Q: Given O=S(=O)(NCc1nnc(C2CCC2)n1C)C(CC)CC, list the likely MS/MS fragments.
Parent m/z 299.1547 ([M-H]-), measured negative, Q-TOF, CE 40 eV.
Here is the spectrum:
[63.9635,1.00]|[108.0558,0.05]|[119.0372,0.02]|[135.0466,0.04]|[135.0489,0.04]|
[147.0670,0.06]|[183.0326,0.08]|[211.0660,0.02]|[211.0703,0.04]|[229.0731,0.07]|
[271.1205,0.13]
